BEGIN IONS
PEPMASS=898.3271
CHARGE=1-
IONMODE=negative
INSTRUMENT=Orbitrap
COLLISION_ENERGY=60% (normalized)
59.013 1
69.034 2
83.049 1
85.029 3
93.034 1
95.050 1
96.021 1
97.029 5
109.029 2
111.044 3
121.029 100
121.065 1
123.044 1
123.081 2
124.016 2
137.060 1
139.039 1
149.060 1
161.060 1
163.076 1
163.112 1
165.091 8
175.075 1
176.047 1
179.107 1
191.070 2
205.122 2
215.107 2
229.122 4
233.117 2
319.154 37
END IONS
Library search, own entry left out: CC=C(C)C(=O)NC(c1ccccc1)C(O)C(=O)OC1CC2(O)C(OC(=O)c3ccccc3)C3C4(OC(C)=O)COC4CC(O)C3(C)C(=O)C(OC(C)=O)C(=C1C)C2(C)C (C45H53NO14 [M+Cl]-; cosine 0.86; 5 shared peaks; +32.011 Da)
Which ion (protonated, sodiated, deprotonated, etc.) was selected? [M+HCOO]-
What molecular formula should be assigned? C47H51NO14
Product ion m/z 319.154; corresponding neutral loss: C30H29NO11
Ontology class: Diterpenoids
Best-matching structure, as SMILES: CC(=O)OC1C(=O)C2(C)C(O)CC3OCC3(OC(C)=O)C2C(OC(=O)c2ccccc2)C2(O)CC(OC(=O)C(O)C(NC(=O)c3ccccc3)c3ccccc3)C(C)=C1C2(C)C
Commonly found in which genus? Taxus
